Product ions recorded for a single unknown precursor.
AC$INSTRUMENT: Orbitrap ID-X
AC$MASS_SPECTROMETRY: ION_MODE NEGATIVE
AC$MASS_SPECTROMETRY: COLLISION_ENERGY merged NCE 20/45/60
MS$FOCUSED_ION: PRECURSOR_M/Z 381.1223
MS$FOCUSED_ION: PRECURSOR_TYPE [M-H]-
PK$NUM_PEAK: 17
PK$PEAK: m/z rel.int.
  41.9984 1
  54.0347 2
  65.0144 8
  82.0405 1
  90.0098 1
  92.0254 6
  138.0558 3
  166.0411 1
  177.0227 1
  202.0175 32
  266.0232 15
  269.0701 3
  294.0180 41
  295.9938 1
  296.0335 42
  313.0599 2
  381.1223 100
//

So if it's [M-H]-, the molecule itself is 381.1223 + 1.0073 = 382.1296 Da.
69 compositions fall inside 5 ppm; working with C19H19ClN6O (-3.4 ppm; RDBE 13).
Here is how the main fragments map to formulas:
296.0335 C14H7ClN5O-, loss of C5H11N
294.0180 C14H5ClN5O-, loss of C5H13N
266.0232 C13H5ClN5-, loss of C6H13NO
92.0254 C4H2N3-, loss of C15H16ClN3O
Portions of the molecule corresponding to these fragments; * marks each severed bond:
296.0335 *Oc1nc(Nc2cc3cccc(Cl)c3cn2)cnc1C#N
294.0180 *Oc1nc(Nc2cc3cccc(Cl)c3cn2)cnc1C#N
The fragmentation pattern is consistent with CC(CN(C)C)Oc1nc(Nc2cc3cccc(Cl)c3cn2)cnc1C#N, formula C19H19ClN6O.
What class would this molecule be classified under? Isoquinolines and derivatives
